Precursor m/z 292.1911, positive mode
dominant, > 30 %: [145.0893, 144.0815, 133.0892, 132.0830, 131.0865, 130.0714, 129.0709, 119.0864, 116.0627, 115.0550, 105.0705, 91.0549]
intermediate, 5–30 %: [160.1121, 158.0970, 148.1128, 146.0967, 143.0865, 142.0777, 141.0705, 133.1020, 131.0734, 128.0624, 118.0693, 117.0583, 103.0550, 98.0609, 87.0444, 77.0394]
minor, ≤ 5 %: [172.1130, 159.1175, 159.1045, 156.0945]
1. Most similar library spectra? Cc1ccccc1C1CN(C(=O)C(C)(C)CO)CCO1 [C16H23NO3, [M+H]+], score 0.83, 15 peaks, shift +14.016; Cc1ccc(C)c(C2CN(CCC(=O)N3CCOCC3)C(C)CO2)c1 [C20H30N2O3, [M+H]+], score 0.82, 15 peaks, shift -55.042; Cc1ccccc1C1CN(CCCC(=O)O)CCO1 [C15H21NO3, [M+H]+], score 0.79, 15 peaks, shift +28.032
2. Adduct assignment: [M+H]+
3. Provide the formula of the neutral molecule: C17H25NO3
4. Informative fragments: 91.0549 = benzyl/tropylium
5. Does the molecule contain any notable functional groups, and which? carboxylic acid, tertiary amine, benzene ring, morpholine
6. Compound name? 4-[2-(2,5-dimethylphenyl)-5-methylmorpholin-4-yl]butanoic acid
7. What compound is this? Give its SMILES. c1c(C)ccc(C)c1C1CN(CCCC(=O)O)C(C)CO1
8. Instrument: Bruker timsTOF Pro 2
9. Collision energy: 60 eV
10. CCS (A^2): 172.5
